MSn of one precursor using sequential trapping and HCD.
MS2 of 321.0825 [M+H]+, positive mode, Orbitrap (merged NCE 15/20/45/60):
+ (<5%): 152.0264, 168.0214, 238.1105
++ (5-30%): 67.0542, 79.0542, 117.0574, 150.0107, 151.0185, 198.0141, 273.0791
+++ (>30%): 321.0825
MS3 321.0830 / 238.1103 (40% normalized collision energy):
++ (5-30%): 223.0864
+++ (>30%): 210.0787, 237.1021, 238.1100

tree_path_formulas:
C16H18ClN2OS+, minus CH4ClS gives C15H14N2O+
Suggest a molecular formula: C16H17ClN2OS. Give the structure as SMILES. CSc1nc2c(c(=O)n1-c1cccc(Cl)c1C)CCCC2.
